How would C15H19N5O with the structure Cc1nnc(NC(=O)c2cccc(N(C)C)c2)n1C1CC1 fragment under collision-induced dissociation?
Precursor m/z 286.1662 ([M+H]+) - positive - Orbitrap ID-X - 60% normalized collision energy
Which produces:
120.0805 1000 [C8H10N+]
42.0337 296 [C2H4N+]
79.0540 257 [C6H7+]
105.0570 180 [C7H7N+]
148.0755 177 [C9H10NO+]
138.0912 148
91.0539 117 [C7H7+]
93.0696 92
